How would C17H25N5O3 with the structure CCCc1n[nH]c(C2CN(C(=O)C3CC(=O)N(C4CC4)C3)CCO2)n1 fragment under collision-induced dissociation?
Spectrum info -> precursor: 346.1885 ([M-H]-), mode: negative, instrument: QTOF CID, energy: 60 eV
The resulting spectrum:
strong (>30%): 95.0496 123.0807 124.0883 136.0882 149.0835 150.0913 165.1146 195.1259
Collision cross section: 184.3
